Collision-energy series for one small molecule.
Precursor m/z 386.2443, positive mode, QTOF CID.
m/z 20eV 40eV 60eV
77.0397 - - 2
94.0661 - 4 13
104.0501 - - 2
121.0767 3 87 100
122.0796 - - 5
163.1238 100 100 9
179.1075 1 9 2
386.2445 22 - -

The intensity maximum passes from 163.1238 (C10H15N2+) at low energy to 121.0767 (C7H9N2+) at high energy.
1. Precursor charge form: [M+H]+
2. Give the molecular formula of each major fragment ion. 163.1238 C10H15N2+, 121.0767 C7H9N2+, 94.0661 C6H8N+
3. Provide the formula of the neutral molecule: C22H31N3O3
4. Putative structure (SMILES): COc1ccc(C(C)(C)C(=O)NC2CCCc3cn(C(C)C)nc32)cc1OC
